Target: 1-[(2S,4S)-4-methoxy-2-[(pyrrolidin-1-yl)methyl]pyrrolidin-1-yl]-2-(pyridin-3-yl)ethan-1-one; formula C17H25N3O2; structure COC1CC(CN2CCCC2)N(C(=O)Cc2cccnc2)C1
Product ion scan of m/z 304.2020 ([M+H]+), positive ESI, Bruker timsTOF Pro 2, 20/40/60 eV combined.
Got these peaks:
m_z=80.050; h=42; ann=C5H6N+
m_z=82.066; h=330; ann=C5H8N+
m_z=92.050; h=285; ann=C6H6N+
m_z=106.066; h=26; ann=C7H8N+
m_z=114.092; h=277; ann=C6H12NO+
m_z=120.045; h=244; ann=C7H6NO+
m_z=133.076; h=27; ann=C8H9N2+
m_z=185.165; h=137; ann=C10H21N2O+
m_z=233.129; h=902; ann=C13H17N2O2+
m_z=304.203; h=1000; ann=C17H26N3O2+
